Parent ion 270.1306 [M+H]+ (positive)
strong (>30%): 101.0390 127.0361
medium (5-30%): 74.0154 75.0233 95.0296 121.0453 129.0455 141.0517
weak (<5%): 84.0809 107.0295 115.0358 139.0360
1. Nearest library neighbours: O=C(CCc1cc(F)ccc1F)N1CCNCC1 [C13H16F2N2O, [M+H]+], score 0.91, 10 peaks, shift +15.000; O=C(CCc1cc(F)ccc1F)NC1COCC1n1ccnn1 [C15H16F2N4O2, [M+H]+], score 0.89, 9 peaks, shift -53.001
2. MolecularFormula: C14H17F2NO2
3. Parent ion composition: C14H18F2NO2+
4. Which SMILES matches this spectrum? O=C(CCc1c(F)cccc1F)N(CCO)C1CC1
5. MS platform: Bruker timsTOF Pro 2
6. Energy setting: 60 eV
7. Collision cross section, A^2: 154.8
